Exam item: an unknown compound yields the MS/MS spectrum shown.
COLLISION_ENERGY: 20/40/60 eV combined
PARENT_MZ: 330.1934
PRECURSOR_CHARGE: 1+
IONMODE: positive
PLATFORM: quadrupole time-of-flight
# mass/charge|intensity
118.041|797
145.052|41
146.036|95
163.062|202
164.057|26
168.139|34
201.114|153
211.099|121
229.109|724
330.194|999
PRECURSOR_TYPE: [M+H]+
Monoisotopic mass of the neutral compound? 329.1852
Precursor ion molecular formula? C17H24N5O2+
Peak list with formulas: 146.036 C7H4N3O+, 118.041 C6H4N3+
Calculated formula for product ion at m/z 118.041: C6H4N3+
Which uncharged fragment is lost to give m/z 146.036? C10H20N2O
What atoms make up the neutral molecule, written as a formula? C17H23N5O2
Sum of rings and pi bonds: 9
Functional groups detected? amide, piperidine, pyrimidine
SMILES: n1cc(C(=O)N2CCCC(c3nnc(CC)o3)C2C)c(C)nc1C
Known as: 5-[(2S,3S)-3-(5-ethyl-1,3,4-oxadiazol-2-yl)-2-methylpiperidine-1-carbonyl]-2,4-dimethylpyrimidine
